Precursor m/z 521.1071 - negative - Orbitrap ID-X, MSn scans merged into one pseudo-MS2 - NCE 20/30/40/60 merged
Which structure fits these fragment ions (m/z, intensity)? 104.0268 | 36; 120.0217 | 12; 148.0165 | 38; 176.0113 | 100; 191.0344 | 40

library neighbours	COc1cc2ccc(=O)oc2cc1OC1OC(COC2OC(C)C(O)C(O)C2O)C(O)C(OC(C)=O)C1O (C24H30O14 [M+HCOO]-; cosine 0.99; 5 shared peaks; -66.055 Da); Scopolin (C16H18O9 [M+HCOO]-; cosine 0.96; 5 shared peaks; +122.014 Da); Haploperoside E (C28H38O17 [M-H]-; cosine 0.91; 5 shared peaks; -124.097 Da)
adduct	[M+Cl]-
formula	C21H26O13
fragments	191.0344 C10H7O4-, 176.0113 C9H4O4-, 148.0165 C8H4O3-, 120.0217 C7H4O2-
groups	alcohol, methoxy, glycoside, benzene ring
smiles	C1(OCC2OC(Oc3cc4oc(=O)ccc4cc3OC)C(O)C(O)C2O)OCC(O)C(O)C1O
name	Fabiatrin
main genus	Atractylodes
